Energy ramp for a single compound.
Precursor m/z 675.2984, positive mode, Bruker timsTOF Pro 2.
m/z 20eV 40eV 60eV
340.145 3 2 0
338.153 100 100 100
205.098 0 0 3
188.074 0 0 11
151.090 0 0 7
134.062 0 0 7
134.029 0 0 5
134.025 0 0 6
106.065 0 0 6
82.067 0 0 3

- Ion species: [2M+H]+
- Which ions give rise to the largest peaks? 338.153 C16H24N3O3S+, 188.074 C8H14NO2S+
- Write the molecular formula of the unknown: C16H23N3O3S
- Structure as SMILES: O=C(CCc1ccncc1)NC1CCN(S(=O)(=O)C2CC2)CC1
